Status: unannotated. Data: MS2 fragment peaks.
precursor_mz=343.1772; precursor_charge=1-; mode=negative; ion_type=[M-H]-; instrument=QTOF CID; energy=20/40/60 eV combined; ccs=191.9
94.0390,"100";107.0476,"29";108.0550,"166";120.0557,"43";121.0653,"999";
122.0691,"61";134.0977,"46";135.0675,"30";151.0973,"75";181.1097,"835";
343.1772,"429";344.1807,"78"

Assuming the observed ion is [M-H]-, M is 343.1772 + 1.0073 = 344.1845 Da.
10 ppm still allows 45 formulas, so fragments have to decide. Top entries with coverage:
C18H24N4O3 -1.1 ppm, 97%
C12H25N8O2P +1.9 ppm, 93%
C15H25FN4O4 -4.4 ppm, 97%
C16H29N2O4P -5.9 ppm, 97%
C17H29ClN2O3 -6.4 ppm, 94%
Coverage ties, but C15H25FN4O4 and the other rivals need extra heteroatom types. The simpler C18H24N4O3 is right (-1.1 ppm; RDBE 9).
Identify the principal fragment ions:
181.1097 C8H13N4O-, loss of C10H10O2
151.0973 C7H11N4-, loss of C11H12O3
134.0977 C9H12N-, loss of C9H11N3O3
121.0653 C8H9O-, loss of C10H14N4O2
120.0557 C6H6N3-, loss of C12H17NO3
108.0550 C5H6N3-, loss of C13H17NO3
Fragment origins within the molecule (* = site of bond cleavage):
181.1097 *N(C)CC1OCCC1c1ncn[nH]1
121.0653 *Oc1c(C)cccc1C
108.0550 *CCC(*)c1ncn[nH]1
These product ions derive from C1CC(c2ncn[nH]2)C(CN(C)C(=O)COc2c(C)cccc2C)O1, molecular formula C18H24N4O3.
